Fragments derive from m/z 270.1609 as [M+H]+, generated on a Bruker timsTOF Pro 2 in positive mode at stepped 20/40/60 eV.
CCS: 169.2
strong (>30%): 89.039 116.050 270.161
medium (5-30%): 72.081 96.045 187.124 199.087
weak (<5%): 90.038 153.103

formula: C16H19N3O
smiles: CCCN(Cc1ccc(C#N)cc1)Cc1cc(C)no1
